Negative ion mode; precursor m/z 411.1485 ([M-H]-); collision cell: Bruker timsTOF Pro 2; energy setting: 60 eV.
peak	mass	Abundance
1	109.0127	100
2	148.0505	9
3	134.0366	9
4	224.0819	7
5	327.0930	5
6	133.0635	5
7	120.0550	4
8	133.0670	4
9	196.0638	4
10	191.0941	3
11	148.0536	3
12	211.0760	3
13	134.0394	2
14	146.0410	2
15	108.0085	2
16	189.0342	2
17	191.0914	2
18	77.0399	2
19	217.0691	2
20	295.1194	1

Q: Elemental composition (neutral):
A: C21H24N4O3S
Q: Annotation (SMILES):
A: C(=O)(Nc1ccc(N2CCNC(=O)C2)nc1)c1ccccc1SCC1CCCO1
